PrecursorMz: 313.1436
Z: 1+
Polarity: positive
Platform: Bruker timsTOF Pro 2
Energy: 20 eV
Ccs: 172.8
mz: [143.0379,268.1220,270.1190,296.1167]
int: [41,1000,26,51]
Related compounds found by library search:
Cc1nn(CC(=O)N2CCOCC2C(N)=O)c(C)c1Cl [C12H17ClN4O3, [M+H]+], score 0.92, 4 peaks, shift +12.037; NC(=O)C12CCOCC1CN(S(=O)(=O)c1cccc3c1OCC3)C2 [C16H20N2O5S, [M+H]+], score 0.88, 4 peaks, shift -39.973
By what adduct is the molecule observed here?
[M+H]+
Formula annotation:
C14H21ClN4O2
Identify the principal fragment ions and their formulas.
296.1167 C14H19ClN3O2+; 268.1220 C13H19ClN3O+; 143.0379 C6H8ClN2+
What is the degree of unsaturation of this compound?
6
Identify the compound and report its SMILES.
N(C(=O)Cn1nc(C)c(Cl)c1C)C1(C(N)=O)CCCCC1
